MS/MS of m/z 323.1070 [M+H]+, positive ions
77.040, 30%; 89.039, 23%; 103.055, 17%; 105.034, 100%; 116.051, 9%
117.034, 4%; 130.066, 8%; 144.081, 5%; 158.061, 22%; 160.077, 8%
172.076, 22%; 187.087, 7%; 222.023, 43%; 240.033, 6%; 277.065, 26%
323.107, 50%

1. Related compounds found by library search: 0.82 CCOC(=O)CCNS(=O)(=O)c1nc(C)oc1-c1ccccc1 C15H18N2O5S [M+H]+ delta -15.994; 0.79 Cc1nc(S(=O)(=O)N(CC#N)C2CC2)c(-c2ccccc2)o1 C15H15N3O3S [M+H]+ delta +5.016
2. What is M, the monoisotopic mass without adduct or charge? 322.0987
3. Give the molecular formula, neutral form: C15H18N2O4S
4. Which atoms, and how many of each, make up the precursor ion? C15H19N2O4S+
5. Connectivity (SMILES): CCOC1CN(S(=O)(=O)c2nc(C)oc2-c2ccccc2)C1
6. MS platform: Bruker timsTOF Pro 2
7. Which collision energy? 20/40/60 eV combined
8. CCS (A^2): 172.2
